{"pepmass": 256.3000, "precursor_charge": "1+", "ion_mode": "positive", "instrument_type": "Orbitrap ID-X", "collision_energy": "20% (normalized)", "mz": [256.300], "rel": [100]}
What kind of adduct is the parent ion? [M]+. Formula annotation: C17H38N+. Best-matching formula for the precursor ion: C17H38N+.
